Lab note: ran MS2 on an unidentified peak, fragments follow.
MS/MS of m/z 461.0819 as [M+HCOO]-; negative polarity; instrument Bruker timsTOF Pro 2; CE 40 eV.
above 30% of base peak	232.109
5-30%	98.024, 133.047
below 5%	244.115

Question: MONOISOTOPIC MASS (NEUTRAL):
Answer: 416.0848
Question: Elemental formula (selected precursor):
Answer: C20H22BrN4O4-
Question: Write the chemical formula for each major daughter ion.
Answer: 232.109 C12H14N3O2-; 98.024 C4H4NO2-
Question: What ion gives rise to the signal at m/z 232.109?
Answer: C12H14N3O2-
Question: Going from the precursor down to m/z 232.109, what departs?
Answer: C8H8BrNO2
Question: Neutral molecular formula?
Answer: C19H21BrN4O2
Question: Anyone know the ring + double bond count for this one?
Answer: 11
Question: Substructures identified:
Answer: amide; lactam; benzene ring; pyrazole; aryl bromide
Question: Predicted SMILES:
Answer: Cn1ncc2c1CCCC2NC(=O)C1CC(=O)N(c2ccccc2Br)C1
